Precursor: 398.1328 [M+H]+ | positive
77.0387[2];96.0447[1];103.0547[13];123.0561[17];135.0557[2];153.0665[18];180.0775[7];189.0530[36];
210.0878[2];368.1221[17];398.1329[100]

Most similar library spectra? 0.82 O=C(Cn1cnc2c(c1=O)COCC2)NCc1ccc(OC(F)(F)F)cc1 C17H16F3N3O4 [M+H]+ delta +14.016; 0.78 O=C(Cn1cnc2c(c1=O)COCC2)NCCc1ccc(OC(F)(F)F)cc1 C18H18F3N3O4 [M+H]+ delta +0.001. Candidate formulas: C18H18F3N3O4 (+1.5 ppm), C10H23ClF3N7O2S (-4.9 ppm), C12H21ClFN7O5 (-5.4 ppm), C11H23F3N3O7P (+7.4 ppm), C14H28ClF3NO2PS (+9.1 ppm); 147 CHNOPSFCl formulas within 10 ppm. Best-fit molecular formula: C18H18F3N3O4. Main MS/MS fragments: 368.1221 C17H17F3N3O3+; 189.0530 C9H8F3O+; 103.0547 C8H7+. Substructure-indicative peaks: 77.0387 = phenyl. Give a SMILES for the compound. CC(NC(=O)Cn1cnc2c(c1=O)COCC2)c1ccc(OC(F)(F)F)cc1. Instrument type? Bruker timsTOF Pro 2. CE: stepped 20/40/60 eV. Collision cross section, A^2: 193.1.
